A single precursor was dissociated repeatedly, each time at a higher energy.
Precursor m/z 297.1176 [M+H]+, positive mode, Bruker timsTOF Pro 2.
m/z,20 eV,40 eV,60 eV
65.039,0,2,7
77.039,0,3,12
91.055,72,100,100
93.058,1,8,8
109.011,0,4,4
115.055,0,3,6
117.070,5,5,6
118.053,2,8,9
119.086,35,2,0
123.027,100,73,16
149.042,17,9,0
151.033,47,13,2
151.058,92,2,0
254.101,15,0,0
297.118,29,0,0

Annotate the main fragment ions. 151.058 C9H11S+, 149.042 C9H9S+, 119.086 C9H11+, 91.055 C7H7+, 77.039 C6H5+. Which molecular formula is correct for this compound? C16H16N4S. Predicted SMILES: c1ccccc1-n1nnnc1SCCCc1ccccc1.
